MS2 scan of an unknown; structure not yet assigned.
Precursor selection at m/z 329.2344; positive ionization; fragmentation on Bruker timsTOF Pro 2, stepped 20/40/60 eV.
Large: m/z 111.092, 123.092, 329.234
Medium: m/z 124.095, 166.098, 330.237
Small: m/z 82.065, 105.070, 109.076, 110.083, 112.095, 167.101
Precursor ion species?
[M+H]+
Formula:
C19H28N4O
Q: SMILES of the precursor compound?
Cc1nn(C)c(C)c1CNC(=O)NCc1ccccc1CC(C)C
Compound:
1-{[2-(2-methylpropyl)phenyl]methyl}-3-[(1,3,5-trimethyl-1H-pyrazol-4-yl)methyl]urea
